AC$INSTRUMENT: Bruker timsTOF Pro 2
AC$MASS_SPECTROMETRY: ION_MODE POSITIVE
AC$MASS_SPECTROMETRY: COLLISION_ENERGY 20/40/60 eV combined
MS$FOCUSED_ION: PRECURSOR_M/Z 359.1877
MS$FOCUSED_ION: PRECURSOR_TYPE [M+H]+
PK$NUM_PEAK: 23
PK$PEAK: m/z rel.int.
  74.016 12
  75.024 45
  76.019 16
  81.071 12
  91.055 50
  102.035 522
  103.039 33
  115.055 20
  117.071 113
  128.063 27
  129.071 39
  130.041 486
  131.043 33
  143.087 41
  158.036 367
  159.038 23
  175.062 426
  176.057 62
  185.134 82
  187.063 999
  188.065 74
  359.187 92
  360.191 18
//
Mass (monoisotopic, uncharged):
358.1794
Best-matching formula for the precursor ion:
C22H23N4O+
Propose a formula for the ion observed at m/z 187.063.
C9H7N4O+
m/z 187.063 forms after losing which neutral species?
C13H16
Elemental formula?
C22H22N4O
Unsaturation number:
14
Functional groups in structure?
amide, benzene ring
Output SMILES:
O=C(c1nnc2ccccc2n1)N1CC2(CCCCC2)C1c1ccccc1
